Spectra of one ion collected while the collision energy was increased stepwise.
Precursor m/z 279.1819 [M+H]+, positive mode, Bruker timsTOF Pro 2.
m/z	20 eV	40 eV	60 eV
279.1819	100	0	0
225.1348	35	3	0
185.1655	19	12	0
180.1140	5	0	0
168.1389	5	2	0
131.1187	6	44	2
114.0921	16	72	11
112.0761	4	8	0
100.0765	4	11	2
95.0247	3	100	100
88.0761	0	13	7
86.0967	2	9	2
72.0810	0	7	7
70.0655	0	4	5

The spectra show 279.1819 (C14H23N4O2+) as the strongest signal at low energy, with 95.0247 (C4H3N2O+) taking its place at high energy.
1. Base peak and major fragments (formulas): 225.1348 C10H17N4O2+, 185.1655 C10H21N2O+, 131.1187 C6H15N2O+, 114.0921 C6H12NO+, 100.0765 C5H10NO+, 95.0247 C4H3N2O+, 88.0761 C4H10NO+
2. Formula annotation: C14H22N4O2
3. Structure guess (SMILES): CN1CCOC(CN(CC2CC2)C(=O)c2cn[nH]c2)C1
